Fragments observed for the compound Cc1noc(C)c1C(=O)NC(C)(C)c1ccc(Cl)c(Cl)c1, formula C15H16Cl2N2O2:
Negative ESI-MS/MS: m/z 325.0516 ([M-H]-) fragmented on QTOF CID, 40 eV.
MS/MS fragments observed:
[69.0350, 3] C4H5O-; [81.0223, 8]; [82.0300, 9] C4H4NO-; [94.0296, 5] C5H4NO-; [96.0459, 71] C5H6NO-; [123.0198, 21] C5H3N2O2-; [137.0342, 3] C6H5N2O2-; [138.0439, 38] C6H6N2O2-; [139.0514, 7] C6H7N2O2-; [144.9613, 9] C6H3Cl2-; [165.0674, 3] C8H9N2O2-; [176.9980, 4]; [179.0818, 4] C9H11N2O2-; [183.9712, 2] C8H4Cl2N-; [212.9754, 28]; [227.9991, 12] C10H8Cl2NO-; [252.9948, 23]; [281.9981, 3]; [295.0058, 100] C13H9Cl2N2O2-
CCS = 174.9
